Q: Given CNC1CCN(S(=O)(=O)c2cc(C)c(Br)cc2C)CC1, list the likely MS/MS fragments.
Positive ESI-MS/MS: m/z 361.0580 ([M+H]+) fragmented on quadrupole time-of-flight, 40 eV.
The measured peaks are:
mz,intensity
182.981,999
246.943,306
210.987,135
104.063,122
103.055,49
275.970,45
82.066,30
330.018,28
Ion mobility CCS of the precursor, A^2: 175.0
